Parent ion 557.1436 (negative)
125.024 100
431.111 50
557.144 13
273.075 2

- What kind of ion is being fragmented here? [M-H]-
- Formula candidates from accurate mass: C21H32FO14P (-0.9 ppm), C31H26O10 (-3.1 ppm), C21H35O13PS (-4.9 ppm); 352 CHNOPSFCl formulas within 5 ppm
- Formula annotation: C31H26O10
- Major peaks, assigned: 431.111 C25H19O7-, 125.024 C6H5O3-
- Classification: Phenylpropanoids and polyketides > Isoflavonoids > Pyranoisoflavonoids
- Functional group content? ketone; phenol; alcohol; methoxy; benzene ring
- Deduced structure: COc1ccc(C2Oc3cc(O)cc(O)c3C(=O)C2c2c(O)cc3c(c2O)CC(O)C(c2ccc(O)cc2)O3)cc1
- Instrument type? Orbitrap ID-X
- Energy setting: 20% (normalized)
